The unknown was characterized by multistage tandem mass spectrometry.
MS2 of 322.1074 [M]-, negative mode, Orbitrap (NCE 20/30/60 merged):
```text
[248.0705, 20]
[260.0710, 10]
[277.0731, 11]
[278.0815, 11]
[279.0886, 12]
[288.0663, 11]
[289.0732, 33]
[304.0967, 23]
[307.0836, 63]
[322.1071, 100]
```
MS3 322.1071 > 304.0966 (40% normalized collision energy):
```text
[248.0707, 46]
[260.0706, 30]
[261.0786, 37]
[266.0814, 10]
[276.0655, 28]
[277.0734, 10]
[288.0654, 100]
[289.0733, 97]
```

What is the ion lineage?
C19H16NO4- -(H2O)-> C19H14NO3-
formula: C19H16NO4+
class: Alkaloids and derivatives > Protoberberine alkaloids and derivatives
smiles: COc1cc2c(cc1O)CC[n+]1cc3c4c(ccc3cc1-2)OCO4
name: Groenlandicine
